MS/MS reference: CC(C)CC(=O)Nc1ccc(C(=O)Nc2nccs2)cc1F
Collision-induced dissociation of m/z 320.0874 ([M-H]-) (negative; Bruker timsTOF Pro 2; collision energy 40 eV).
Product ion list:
(97.994 7) <C3H2N2S->,
(99.002 12) <C3H3N2S->,
(158.062 3),
(174.093 10) <C11H12NO->,
(177.035 4),
(199.039 13),
(199.087 22) <C12H11N2O->,
(242.093 56),
(262.100 100),
(300.080 3) <C15H14N3O2S->
Collision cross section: 180.2
